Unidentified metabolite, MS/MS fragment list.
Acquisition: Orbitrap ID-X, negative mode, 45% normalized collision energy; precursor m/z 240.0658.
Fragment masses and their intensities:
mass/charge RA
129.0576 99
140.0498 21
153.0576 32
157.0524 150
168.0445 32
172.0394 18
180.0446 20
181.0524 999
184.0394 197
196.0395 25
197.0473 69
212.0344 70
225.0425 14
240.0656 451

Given [M-H]-, one obtains M = 240.0658 + 1.0073 = 241.0731 Da.
A 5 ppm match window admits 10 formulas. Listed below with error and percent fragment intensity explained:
C8H12N5O2P +0.9 ppm, 93%
C7H8FN7O2 +3.0 ppm, 95%
C14H11NO3 -3.4 ppm, 100%
C6H13ClFN5O2 -4.6 ppm, 87%
Result: C14H11NO3 explains the most MS/MS signal at -3.4 ppm, RDBE 10.
Assigned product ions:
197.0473 C12H7NO2-, loss of C2H3O
181.0524 C12H7NO-, loss of C2H3O2
153.0576 C11H7N-, loss of C3H3O3
Product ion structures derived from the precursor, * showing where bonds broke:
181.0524 *c1cc(O)c2[nH]c3ccccc3c2c1
These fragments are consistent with Clausine E, C14H11NO3 (c1c(C(=O)OC)cc(O)c2[nH]c3ccccc3c12).
State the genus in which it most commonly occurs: Clausena
